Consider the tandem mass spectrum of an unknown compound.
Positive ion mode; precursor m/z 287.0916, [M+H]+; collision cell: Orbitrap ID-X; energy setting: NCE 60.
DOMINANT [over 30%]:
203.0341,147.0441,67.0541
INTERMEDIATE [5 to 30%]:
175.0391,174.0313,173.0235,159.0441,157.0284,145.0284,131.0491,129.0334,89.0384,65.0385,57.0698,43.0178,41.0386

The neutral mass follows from [M+H]+ as 287.0916 - 1.0073 = 286.0843 Da.
Only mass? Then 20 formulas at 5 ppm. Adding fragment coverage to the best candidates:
C7H16FN4O5P +0.3 ppm, 96%
C16H14O5 +0.7 ppm, 100%
C14H16F2O2S +1.5 ppm, 96%
Assigned: C16H14O5; ppm error +0.7; rings + double bonds 10.
Assigned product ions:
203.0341 C11H7O4+, loss of C5H8O
175.0391 C10H7O3+, loss of C6H8O2
173.0235 C10H5O3+, loss of C6H10O2
67.0541 C5H7+, loss of C11H8O5
65.0385 C5H5+, loss of C11H10O5
Fragmentation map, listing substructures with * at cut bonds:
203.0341 *Oc1c2occc2cc2ccc(=O)oc12
Answer: Heraclenin; C16H14O5; CC1(C)OC1COc1c2occc2cc2ccc(=O)oc12
Biosynthetic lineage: Shikimates and Phenylpropanoids > Coumarins
